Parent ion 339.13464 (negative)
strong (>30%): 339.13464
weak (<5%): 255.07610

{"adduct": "[M-H]-", "formula": "C19H20N2O4", "precursor_ion": "C19H19N2O4-", "smiles": "CC(=O)c1ccc(NC(=O)c2ccnc(OC3CCOCC3)c2)cc1", "instrument": "Orbitrap ID-X", "collision_energy": "20% (normalized)"}
